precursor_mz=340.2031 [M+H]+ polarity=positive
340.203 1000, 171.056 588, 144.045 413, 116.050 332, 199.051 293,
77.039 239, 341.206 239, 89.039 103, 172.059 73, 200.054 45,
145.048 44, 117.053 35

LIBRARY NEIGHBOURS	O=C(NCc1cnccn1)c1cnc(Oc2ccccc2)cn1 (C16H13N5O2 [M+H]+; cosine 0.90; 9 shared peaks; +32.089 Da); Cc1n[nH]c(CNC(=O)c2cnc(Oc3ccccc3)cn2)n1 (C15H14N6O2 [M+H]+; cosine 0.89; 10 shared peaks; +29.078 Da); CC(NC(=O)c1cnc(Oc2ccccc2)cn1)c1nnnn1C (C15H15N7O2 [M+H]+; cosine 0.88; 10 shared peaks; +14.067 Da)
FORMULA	C20H25N3O2
RDBE	10
SMILES	CC(C)C1(C)CCN(C(=O)c2cnc(Oc3ccccc3)cn2)CC1
INSTRUMENT	Bruker timsTOF Pro 2
COLLISION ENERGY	stepped 20/40/60 eV
CCS	189.0
